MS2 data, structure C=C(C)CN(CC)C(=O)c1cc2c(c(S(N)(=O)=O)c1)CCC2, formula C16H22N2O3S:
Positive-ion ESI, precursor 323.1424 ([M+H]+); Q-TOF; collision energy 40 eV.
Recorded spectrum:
[115.0544, 18%]|[131.0497, 7%]|[143.0496, 100%]|[148.0759, 3%]|[159.0444, 10%]|[207.0110, 6%]|[224.0382, 44%]|[226.0355, 3%]
